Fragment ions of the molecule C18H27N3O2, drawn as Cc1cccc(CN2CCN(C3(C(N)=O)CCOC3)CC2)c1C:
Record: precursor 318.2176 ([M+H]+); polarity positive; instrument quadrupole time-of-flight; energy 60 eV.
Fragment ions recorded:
above 30% of base peak at m/z 91.0546 [C7H7+] 119.0859 [C9H11+].
5-30% at m/z 77.0392 [C6H5+] 103.0547 [C8H7+] 104.0625 [C8H8+] 115.0548 [C9H7+] 117.0705 [C9H9+].
below 5% at m/z 93.0703 [C7H9+].
CCS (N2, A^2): 173.6
